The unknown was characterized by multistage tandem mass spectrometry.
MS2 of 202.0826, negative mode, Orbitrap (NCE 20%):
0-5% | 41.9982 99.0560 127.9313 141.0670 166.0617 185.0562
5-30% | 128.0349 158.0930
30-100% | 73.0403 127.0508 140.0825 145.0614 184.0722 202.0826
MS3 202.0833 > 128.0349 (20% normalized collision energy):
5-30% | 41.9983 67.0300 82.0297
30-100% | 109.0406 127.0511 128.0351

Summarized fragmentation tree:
C7H12N3O4- -(C2H6N2O)-> C5H6NO3-
Which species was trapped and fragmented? [M-H]-
Best-fit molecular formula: C7H13N3O4
What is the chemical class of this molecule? Carboxylic acids and derivatives / Amino acids, peptides, and analogues
Suggested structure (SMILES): NCC(=O)NC(CCC(N)=O)C(=O)O
Which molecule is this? Glycyl-l-glutamine
